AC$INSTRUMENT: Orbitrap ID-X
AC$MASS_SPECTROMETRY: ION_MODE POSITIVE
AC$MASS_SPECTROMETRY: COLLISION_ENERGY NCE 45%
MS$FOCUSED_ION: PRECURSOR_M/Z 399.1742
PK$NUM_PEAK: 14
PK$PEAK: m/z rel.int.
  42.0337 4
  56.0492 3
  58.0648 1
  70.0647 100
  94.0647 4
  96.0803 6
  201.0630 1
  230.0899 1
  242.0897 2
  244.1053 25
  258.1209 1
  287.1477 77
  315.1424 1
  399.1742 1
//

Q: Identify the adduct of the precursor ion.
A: [M+H]+
Q: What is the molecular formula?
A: C17H21F3N6O2
Q: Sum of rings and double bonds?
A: 9
Q: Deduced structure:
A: C1(c2nc(C(F)(F)F)n3c2CNCC3)CCN(CC(=O)Nc2ccon2)CC1
